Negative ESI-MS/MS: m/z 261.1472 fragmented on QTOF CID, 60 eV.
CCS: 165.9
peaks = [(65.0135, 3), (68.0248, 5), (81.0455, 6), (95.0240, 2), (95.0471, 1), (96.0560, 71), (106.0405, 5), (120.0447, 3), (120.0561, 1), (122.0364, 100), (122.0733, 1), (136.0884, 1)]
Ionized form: [M-H]-
Molecular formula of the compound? C12H18N6O
Suggested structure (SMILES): Cc1cc(NC(=O)Cn2ccnn2)n(C(C)(C)C)n1
